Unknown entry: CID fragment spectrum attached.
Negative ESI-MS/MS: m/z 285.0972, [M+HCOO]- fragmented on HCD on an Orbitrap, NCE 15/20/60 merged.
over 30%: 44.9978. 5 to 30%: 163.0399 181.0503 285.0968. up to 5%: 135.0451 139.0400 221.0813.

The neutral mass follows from [M+HCOO]- as 285.0972 - 44.9982 = 240.0990 Da.
Formula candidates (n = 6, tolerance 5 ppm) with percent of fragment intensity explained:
C7H17ClN4O3 +0.3 ppm, 98%
C6H17N4O4P +1.1 ppm, 99%
C10H18F2O2S -2.3 ppm, 84%
C13H17FOS +2.4 ppm, 92%
C12H16O5 -3.2 ppm, 100%
Tied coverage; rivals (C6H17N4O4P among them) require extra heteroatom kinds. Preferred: C12H16O5, -3.2 ppm, RDBE 5.
Fragments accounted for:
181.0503 C9H9O4-, loss of C4H8O3
163.0399 C9H7O3-, loss of C4H10O4
Answer: Acremine I; C12H16O5; CC(C)(O)C1OC1C1=CC(=O)C2(C)OC2C1O
Class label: Organooxygen compounds / Carbonyl compounds
Source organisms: Acremonium byssoides
